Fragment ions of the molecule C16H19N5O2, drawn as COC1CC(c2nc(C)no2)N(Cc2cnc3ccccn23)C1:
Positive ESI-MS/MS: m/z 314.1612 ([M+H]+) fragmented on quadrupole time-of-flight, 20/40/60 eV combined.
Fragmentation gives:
69.0453 (5, C3H5N2+), 78.0342 (6, C5H4N+), 80.0501 (2, C5H6N+), 119.0614 (13, C7H7N2+), 131.0615 (100, C8H7N2+), 155.0824 (2, C7H11N2O2+), 196.1091 (10, C9H14N3O2+), 314.1622 (8, C16H20N5O2+)
Collision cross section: 169.5
